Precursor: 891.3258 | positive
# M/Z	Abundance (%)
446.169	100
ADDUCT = [2M+H]+
NEUTRAL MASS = 445.1606
FORMULA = C21H27N5O2S2
INSTRUMENT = Bruker timsTOF Pro 2
COLLISION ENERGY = 20 eV
CCS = 291.5
